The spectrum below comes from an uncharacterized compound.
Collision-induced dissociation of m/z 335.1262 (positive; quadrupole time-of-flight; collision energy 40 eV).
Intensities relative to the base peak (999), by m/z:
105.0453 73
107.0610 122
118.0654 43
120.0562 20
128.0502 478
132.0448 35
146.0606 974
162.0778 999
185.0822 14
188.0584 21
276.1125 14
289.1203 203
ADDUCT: [M+H]+
FORMULA: C17H14N6O2
SMILES: n1nc(-c2ccccn2)[nH]c1NC(=O)C1CC(=O)Nc2ccccc21
NAME: 2-oxo-N-[5-(pyridin-2-yl)-4H-1,2,4-triazol-3-yl]-1,2,3,4-tetrahydroquinoline-4-carboxamide
